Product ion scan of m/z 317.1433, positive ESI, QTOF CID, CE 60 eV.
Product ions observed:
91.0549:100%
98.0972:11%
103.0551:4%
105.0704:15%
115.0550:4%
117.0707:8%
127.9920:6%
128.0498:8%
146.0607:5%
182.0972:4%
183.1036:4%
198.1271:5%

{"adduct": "[M+H]+", "candidate_formulas": "C16H20N4OS (+0.8 ppm), C12H25FO6S (+1.4 ppm), C8H19ClF2N8O (+6.9 ppm), C13H21ClF4N2 (+9.8 ppm); 44 CHNOPSFCl formulas within 10 ppm", "formula": "C16H20N4OS", "smiles": "CC1(C)CCN(C(=O)Nc2nncs2)CC1c1ccccc1"}
